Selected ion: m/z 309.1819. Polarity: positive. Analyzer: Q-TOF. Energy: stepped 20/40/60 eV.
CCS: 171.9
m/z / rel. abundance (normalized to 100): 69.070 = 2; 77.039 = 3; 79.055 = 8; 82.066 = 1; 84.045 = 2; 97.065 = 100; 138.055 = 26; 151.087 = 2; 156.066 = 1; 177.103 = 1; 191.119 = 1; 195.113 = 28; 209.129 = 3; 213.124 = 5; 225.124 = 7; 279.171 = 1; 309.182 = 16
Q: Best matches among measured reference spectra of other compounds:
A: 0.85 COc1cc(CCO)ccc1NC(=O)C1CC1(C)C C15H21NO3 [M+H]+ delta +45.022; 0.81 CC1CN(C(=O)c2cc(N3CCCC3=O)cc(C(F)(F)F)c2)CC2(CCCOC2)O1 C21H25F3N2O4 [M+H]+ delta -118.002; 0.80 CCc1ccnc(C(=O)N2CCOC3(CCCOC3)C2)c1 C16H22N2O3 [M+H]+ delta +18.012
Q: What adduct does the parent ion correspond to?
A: [M+H]+
Q: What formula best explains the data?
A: C16H24N2O4
Q: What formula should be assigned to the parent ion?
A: C16H25N2O4+
Q: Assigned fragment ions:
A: 225.124 C11H17N2O3+, 195.113 C10H15N2O2+, 138.055 C7H8NO2+, 97.065 C6H9O+, 79.055 C6H7+
Q: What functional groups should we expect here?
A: amide; morpholine
Q: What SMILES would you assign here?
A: CCCc1cc(C(=O)N2CC(C)OC3(CCCOC3)C2)no1
